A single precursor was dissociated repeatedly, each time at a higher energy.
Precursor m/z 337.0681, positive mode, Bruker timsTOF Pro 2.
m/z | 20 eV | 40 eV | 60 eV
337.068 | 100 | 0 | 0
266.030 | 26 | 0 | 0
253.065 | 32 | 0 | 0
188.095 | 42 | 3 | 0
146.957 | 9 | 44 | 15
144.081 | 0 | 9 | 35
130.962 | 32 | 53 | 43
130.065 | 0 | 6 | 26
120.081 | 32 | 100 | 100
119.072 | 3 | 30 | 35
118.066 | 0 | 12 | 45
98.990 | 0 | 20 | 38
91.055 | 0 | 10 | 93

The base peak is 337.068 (C15H17N2O3S2+) when the collision energy is low and 120.081 (C8H10N+) when it is high.
{"adduct": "[M+H]+", "fragments": "253.065 C11H13N2O3S+; 188.095 C11H12N2O+; 146.957 C4H3O2S2+; 144.081 C10H10N+; 130.962 C4H3OS2+; 130.065 C9H8N+; 120.081 C8H10N+; 118.066 C8H8N+", "formula": "C15H16N2O3S2", "smiles": "Cc1ccc(N2CCC(NS(=O)(=O)c3cccs3)C2=O)cc1"}
